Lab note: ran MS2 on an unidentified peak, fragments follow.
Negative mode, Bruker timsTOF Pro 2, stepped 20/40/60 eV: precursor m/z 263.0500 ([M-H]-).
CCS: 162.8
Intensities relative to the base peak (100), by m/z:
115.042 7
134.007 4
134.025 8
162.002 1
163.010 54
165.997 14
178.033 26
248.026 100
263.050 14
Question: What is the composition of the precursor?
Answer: C12H11N2O3S-
Question: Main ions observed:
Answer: 248.026 C11H8N2O3S-; 165.997 C7H4NO2S-; 163.010 C8H5NOS-; 134.007 C7H4NS-
Question: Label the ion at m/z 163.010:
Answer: C8H5NOS-
Question: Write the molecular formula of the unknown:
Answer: C12H12N2O3S
Question: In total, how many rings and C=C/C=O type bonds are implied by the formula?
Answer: 8
Question: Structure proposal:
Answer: c1ccc(NC(=O)c2cc(C)no2)cc1S(C)=O
Question: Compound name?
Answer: N-(3-methanesulfinylphenyl)-3-methyl-1,2-oxazole-5-carboxamide
